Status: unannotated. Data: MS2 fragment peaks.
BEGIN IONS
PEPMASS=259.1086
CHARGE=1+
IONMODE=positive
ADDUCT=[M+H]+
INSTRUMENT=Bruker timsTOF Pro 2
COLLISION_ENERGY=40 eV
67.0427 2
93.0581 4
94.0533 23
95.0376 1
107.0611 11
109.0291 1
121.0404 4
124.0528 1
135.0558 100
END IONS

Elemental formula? C14H14N2O3. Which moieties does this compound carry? amide; methoxy; benzene ring; pyridine. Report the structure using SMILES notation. COc1ccc(OCC(=O)Nc2cccnc2)cc1.
